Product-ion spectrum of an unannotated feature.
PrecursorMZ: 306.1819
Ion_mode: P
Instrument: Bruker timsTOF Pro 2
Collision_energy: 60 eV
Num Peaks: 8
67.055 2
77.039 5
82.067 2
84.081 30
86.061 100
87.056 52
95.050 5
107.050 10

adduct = [M+H]+
formula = C16H23N3O3
smiles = CC(=O)NCCNC(=O)NC1CCCC1Oc1ccccc1
